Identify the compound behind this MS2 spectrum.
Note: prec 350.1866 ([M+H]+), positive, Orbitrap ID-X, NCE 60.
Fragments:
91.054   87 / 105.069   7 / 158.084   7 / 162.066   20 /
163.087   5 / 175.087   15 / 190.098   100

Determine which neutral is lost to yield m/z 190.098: C11H12O. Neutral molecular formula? C21H23N3O2. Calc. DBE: 12. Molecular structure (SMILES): Cc1cc(=O)c(-c2noc(C(c3ccccc3)C(C)C)n2)c2n1CCC2.
